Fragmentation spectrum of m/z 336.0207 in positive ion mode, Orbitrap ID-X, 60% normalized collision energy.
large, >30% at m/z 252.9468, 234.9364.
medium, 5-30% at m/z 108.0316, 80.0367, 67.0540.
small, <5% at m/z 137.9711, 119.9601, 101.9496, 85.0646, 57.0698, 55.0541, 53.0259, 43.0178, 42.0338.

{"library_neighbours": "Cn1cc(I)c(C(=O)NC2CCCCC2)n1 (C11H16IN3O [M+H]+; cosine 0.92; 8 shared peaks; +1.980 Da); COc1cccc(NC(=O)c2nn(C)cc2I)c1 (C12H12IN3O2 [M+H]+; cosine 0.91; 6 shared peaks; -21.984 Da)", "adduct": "[M+H]+", "formula": "C10H14IN3O2", "precursor_ion": "C10H15IN3O2+", "diagnostic_ions": "57.0698 = butyl cation", "groups": "amide, pyrazole", "smiles": "Cn1cc(I)c(C(=O)NCC2CCCO2)n1"}
